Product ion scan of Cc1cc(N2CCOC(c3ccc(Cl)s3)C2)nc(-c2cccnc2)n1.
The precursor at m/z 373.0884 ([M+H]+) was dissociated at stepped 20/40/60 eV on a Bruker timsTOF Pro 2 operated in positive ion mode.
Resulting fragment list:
intense	199.0984, 373.0894
moderate	105.0453, 170.0719, 172.0873, 213.1138, 225.1140, 261.0900
Collision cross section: 191.1
